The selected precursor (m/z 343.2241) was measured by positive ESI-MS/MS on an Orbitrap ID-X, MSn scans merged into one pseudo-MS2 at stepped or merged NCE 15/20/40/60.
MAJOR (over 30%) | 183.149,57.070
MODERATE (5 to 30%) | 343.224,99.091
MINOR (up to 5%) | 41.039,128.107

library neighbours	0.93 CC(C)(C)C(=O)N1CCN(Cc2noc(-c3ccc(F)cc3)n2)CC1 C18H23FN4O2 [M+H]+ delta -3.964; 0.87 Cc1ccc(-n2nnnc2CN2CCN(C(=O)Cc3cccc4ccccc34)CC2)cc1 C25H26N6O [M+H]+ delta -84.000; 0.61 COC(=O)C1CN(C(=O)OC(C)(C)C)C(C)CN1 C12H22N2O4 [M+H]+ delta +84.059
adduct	[M+H]+
candidate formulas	C18H26N6O (0.0 ppm), C23H28F2 (+2.7 ppm), C13H26F4N6 (+3.8 ppm); 13 CHNOPSFCl formulas within 5 ppm
formula	C18H26N6O
diagnostic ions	57.070 = butyl cation
groups	amide; tertiary amine; benzene ring; piperazine
smiles	Cc1ccc(-n2nnnc2CN2CCN(C(=O)C(C)(C)C)CC2)cc1
